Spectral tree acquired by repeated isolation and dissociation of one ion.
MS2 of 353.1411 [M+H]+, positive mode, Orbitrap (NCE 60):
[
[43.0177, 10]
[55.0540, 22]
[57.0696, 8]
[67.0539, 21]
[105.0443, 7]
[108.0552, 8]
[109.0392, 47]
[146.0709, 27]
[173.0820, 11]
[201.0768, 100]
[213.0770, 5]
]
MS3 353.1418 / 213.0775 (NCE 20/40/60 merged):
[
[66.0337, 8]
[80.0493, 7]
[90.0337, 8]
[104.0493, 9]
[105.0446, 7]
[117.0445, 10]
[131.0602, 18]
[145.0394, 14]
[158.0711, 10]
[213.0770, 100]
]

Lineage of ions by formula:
C16H19F2N4O3+, minus C5H10F2O2 gives C11H9N4O+
Q: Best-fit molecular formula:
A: C16H18F2N4O3
Q: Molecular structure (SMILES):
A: Cc1c(C(=O)Nc2ccc(OC(F)F)nc2)cnn1C1CCOCC1
